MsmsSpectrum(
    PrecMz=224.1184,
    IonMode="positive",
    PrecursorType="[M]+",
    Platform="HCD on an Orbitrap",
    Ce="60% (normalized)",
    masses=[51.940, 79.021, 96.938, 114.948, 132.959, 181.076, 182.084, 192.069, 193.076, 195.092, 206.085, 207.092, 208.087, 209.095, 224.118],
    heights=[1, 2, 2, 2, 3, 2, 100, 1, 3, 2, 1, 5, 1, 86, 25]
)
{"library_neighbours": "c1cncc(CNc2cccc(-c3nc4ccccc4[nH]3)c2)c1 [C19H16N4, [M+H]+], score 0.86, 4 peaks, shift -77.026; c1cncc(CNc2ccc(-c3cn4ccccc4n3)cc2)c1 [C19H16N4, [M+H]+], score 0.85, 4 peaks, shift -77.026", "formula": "C14H14N3+", "fragments": "209.095 C13H11N3+; 207.092 C14H11N2+", "class": "Organoheterocyclic compounds > Quinolines and derivatives > Benzoquinolines", "smiles": "C[n+]1c2cc(N)ccc2cc2ccc(N)cc21", "name": "3,6-Diamino-10-methylacridinium"}
